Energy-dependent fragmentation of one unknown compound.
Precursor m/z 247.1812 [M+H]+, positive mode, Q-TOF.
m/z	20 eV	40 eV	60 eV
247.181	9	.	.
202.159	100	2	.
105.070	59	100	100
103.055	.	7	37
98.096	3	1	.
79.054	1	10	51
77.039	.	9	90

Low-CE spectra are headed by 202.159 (C14H20N+); high-CE spectra are headed by 105.070 (C8H9+).
Product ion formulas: 202.159 C14H20N+; 105.070 C8H9+; 103.055 C8H7+; 79.054 C6H7+; 77.039 C6H5+
What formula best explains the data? C15H22N2O
Output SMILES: Cc1cccc(CNC2(C(N)=O)CCCCC2)c1
What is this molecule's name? 1-{[(3-methylphenyl)methyl]amino}cyclohexane-1-carboxamide
